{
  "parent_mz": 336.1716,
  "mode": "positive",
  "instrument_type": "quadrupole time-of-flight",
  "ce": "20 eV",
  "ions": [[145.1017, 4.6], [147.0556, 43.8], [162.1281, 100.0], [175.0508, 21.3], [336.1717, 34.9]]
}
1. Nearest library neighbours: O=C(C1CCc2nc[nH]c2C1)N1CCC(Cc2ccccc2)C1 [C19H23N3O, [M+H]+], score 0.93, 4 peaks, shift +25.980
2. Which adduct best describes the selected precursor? [M+H]+
3. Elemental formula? C20H21N3O2
4. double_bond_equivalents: 12
5. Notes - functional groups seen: amide, benzene ring, imidazole
6. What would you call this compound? 1-[2-(3-ethyl-1,2,3,4-tetrahydroisoquinolin-2-yl)-2-oxoethyl]-2,3-dihydro-1H-1,3-benzodiazol-2-one
7. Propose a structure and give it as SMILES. CCC1Cc2ccccc2CN1C(=O)Cn1c(=O)[nH]c2ccccc21
